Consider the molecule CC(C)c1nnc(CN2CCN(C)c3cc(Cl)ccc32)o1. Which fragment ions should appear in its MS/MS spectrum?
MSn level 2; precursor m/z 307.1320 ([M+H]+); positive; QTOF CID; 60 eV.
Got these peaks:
98.9999 | 18%; 117.0577 | 22% "C8H7N+"; 126.0111 | 35% "C6H5ClN+"; 131.0609 | 30% "C8H7N2+"; 132.0687 | 31% "C8H8N2+"; 145.0763 | 41% "C9H9N2+"; 154.0424 | 14% "C8H9ClN+"; 159.0919 | 9% "C10H11N2+"; 160.1000 | 13% "C10H12N2+"; 165.0222 | 38% "C8H6ClN2+"; 167.0378 | 100% "C8H8ClN2+"; 168.0368 | 15%; 179.0375 | 55% "C9H8ClN2+"; 180.0446 | 38%; 181.0434 | 39%; 182.0590 | 9%; 195.0685 | 23% "C10H12ClN2+"
